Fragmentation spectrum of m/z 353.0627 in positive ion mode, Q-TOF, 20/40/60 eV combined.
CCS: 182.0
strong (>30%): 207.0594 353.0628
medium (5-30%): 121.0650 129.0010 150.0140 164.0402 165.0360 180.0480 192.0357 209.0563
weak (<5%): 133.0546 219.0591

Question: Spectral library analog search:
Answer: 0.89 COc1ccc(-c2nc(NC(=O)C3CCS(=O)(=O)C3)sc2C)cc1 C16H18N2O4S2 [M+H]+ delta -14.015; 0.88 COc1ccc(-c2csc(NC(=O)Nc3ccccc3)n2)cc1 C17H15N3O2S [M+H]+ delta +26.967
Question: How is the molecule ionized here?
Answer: [M+H]+
Question: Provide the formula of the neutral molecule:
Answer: C15H16N2O4S2
Question: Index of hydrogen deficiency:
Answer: 9
Question: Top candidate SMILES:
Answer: COc1ccc(-c2csc(NC(=O)C3CCS(=O)(=O)C3)n2)cc1
